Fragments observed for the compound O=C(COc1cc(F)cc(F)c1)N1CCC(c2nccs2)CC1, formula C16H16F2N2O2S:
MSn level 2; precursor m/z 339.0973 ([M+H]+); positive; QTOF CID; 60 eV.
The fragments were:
Peak m/z|relative abundance|assignment
96.081|19|C6H10N+
112.022|100|
113.020|55|C6H3F2+
115.036|25|C6H5F2+
123.014|20|
124.022|21|C6H6NS+
125.030|19|C6H7NS+
138.038|32|C7H8NS+
Collision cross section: 168.7
